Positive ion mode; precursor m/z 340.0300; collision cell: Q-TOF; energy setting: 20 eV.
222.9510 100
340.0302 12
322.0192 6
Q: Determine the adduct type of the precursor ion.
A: [M+H]+
Q: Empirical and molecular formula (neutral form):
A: C13H14BrN3O3
Q: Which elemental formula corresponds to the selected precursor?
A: C13H15BrN3O3+
Q: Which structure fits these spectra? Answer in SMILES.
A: O=C(NC1CCOCC1O)c1cnn2cccc(Br)c12
Q: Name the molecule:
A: rac-4-bromo-N-[(3R,4S)-3-hydroxyoxan-4-yl]pyrazolo[1,5-a]pyridine-3-carboxamide
